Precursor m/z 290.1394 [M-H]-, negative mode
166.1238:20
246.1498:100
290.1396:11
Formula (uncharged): C16H21NO4
Predicted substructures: carboxylic acid, amide, furan
Q: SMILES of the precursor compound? O=C(O)c1occc1CNC(=O)C1CC1C1CCCCC1
Compound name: 3-{[(2-cyclohexylcyclopropyl)formamido]methyl}furan-2-carboxylic acid
Instrument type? Bruker timsTOF Pro 2
CE: 20 eV
CCS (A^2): 187.3
